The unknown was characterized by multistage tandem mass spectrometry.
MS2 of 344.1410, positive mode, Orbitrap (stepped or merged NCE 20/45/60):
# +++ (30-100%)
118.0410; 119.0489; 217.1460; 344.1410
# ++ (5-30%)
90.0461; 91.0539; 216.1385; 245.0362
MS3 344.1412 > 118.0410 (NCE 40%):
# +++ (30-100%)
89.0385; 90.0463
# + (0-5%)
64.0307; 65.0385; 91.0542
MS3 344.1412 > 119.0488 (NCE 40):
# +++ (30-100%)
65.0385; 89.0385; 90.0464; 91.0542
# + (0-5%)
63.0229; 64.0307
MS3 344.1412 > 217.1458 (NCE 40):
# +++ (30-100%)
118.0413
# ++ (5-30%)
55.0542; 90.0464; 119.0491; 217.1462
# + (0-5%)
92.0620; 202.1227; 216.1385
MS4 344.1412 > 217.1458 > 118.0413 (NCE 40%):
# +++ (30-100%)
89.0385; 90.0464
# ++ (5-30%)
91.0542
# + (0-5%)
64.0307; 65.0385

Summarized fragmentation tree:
C20H23ClNO2+ -(C12H16ClNO)-> C8H7O+
C20H23ClNO2+ -(C6H4ClO)-> C14H19NO+ -(C6H13N)-> C8H6O+
{"adduct": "[M+H]+", "formula": "C20H22ClNO2", "smiles": "CC1CCCCN1C(=O)c1cccc(COc2ccccc2Cl)c1"}
